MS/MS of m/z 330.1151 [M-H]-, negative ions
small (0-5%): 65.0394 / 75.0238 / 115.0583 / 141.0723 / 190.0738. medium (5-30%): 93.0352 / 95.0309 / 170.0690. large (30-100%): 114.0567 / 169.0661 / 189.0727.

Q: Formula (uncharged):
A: C18H18FNO4
Q: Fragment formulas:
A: 189.0727 C12H10FO-, 169.0661 C12H9O-, 114.0567 C5H8NO2-, 95.0309 C6H4F-, 75.0238 C6H3-
Q: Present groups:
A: carboxylic acid, amide, benzene ring, pyrrolidine, furan, aryl fluoride
Q: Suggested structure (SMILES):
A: o1c(CCC(=O)N2CCC(C(=O)O)C2)ccc1-c1ccccc1F
Q: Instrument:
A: Bruker timsTOF Pro 2
Q: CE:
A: 40 eV
Q: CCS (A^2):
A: 180.5
